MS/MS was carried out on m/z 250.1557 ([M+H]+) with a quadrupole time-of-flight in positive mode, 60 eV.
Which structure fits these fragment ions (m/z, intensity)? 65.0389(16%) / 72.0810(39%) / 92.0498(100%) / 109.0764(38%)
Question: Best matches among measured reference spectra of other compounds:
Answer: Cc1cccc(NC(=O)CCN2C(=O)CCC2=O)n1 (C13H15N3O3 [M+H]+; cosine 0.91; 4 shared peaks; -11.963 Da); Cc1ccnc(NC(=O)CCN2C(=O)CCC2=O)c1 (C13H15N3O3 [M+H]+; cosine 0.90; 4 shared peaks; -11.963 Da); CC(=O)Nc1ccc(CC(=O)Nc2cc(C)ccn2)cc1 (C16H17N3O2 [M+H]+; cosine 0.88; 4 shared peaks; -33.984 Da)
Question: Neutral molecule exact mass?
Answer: 249.1477
Question: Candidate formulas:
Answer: C10H20FN3O3 (-1.8 ppm), C13H19N3O2 (+2.8 ppm), C11H24NO3P (-3.8 ppm), C12H24ClNO2 (-4.5 ppm); 5 CHNOPSFCl formulas within 10 ppm
Question: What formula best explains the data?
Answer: C13H19N3O2
Question: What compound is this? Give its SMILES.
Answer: c1(C)cccc(NC(=O)C(NC(C)=O)C(C)C)n1
Question: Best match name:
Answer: 2-acetamido-3-methyl-N-(6-methylpyridin-2-yl)butanamide
